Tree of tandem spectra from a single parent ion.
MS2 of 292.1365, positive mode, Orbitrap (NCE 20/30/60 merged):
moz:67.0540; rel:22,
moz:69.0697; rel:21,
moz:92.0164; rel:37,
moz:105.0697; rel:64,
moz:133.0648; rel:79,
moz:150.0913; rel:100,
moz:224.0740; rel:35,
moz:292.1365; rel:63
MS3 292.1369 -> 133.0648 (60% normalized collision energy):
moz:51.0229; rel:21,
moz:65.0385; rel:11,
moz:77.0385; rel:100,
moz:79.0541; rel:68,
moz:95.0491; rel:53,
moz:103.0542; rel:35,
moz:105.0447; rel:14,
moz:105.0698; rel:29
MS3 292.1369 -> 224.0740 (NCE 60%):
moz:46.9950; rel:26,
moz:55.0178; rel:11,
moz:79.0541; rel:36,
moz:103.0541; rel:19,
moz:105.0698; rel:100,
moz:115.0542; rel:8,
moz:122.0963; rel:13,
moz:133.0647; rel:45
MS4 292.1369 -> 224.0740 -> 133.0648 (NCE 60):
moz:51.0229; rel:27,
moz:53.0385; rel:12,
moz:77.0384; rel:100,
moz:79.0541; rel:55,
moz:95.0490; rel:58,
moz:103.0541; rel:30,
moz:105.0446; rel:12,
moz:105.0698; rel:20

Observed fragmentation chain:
C16H22NO2S+ -(C7H13NOS)-> C9H9O+
C16H22NO2S+ -(C5H8)-> C11H14NO2S+ -(C2H5NOS)-> C9H9O+
ADDUCT: [M+H-H2O]+
FORMULA: C16H23NO3S
SMILES: O=C(CSC1CCCC1)NCC1(O)CCCc2occc21
